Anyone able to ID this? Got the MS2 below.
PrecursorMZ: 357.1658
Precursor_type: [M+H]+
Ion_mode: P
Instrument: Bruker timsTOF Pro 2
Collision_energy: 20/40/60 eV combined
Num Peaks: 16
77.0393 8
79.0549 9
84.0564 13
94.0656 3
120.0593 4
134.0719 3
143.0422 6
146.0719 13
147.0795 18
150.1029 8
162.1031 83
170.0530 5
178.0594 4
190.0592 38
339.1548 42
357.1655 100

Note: [M+H]+ assumed; M = 357.1658 - 1.0073 = 356.1585 Da.
67 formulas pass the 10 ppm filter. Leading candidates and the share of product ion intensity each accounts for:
C11H21N10O2P -0.4 ppm, 100%
C16H24N2O7 +0.5 ppm, 96%
C17H28N2O2S2 -2.0 ppm, 100%
C15H19F3N6O +3.6 ppm, 98%
C17H25FN2O3S +4.3 ppm, 98%
Tie-break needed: C15H19F3N6O = C11H21N10O2P on fragment coverage. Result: C15H19F3N6O (+3.6 ppm, RDBE 8).
Peak-by-peak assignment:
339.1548 C15H18F3N6+, loss of water (H2O)
190.0592 C7H7F3N3+, loss of C8H13N3O
178.0594 C6H7F3N3+, loss of C9H13N3O
162.1031 C9H12N3+, loss of C6H8F3N3O
150.1029 C8H12N3+, loss of C7H8F3N3O
94.0656 C6H8N+, loss of C9H12F3N5O
84.0564 C3H6N3+, loss of C12H14F3N3O
Substructure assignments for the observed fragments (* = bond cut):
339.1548 *C1CC(c2nncn2C)CC1CNc1nc(C)cc(C(F)(F)F)n1
190.0592 *CNc1nc(C)cc(C(F)(F)F)n1
178.0594 *Nc1nc(C)cc(C(F)(F)F)n1
162.1031 *CC1CC(c2nncn2C)CC1*
Best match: Cc1cc(C(F)(F)F)nc(NCC2CC(c3nncn3C)CC2O)n1 [C15H19F3N6O]
